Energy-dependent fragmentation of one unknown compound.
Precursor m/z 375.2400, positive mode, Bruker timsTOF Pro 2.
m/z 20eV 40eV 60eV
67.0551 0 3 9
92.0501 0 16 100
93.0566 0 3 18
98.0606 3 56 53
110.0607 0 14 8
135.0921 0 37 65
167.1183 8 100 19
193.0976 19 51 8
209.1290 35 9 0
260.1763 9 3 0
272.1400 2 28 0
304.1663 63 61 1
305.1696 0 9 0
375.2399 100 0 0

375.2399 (C20H31N4O3+) is most intense at low collision energy but is overtaken by 92.0501 (C6H6N+) at high collision energy.
1. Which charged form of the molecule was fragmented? [M+H]+
2. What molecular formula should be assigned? C20H30N4O3
3. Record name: N-(2-methoxyethyl)-N-[(pyridin-2-yl)methyl]-1-(pyrrolidine-1-carbonyl)piperidine-4-carboxamide
4. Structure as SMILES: COCCN(Cc1ccccn1)C(=O)C1CCN(C(=O)N2CCCC2)CC1
